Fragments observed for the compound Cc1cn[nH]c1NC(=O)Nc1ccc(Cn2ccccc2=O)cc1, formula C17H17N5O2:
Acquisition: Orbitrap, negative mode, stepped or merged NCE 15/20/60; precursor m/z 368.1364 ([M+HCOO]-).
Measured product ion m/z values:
strong (>30%): 122.036
medium (5-30%): 94.029 322.131
weak (<5%): 96.056 227.094
